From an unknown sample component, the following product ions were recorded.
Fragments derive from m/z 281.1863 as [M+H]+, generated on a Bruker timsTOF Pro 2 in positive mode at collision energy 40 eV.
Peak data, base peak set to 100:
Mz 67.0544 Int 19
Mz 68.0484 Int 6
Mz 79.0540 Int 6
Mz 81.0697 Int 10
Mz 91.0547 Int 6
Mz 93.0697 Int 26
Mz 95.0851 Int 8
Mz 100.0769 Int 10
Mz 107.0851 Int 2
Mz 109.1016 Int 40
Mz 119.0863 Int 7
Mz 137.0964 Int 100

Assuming [M+H]+, what neutral mass results? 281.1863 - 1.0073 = 280.1790 Da.
Against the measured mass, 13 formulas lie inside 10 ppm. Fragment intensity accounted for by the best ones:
C15H24N2O3 +1.2 ppm, 98%
C8H24N8OS -1.3 ppm, 36%
C8H21FN8O2 +6.7 ppm, 80%
C13H21FN6 -7.7 ppm, 93%
The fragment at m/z 100.0769 argues against C13H21FN6, since only C15H24N2O3 gives a fit, namely C5H10NO+.
The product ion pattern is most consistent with C15H24N2O3 (mass error +1.2 ppm, RDBE 5).
Fragment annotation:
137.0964 C9H13O+, loss of C6H12N2O2
109.1016 C8H13+, loss of C7H12N2O3
100.0769 C5H10NO+, loss of C10H15NO2
93.0697 C7H9+, loss of C8H16N2O3
67.0544 C5H7+, loss of C10H18N2O3
Cleaved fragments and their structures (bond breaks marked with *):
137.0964 *C(=O)C=C1CCC(C)CC1
109.1016 *C=C1CCC(C)CC1
100.0769 *C1CC(OC)CN1*
93.0697 *C=C1CCC(*)CC1
Which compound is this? (2S,4S)-4-methoxy-1-[2-(4-methylcyclohexylidene)acetyl]pyrrolidine-2-carboxamide, C15H24N2O3, SMILES COC1CC(C(N)=O)N(C(=O)C=C2CCC(C)CC2)C1.
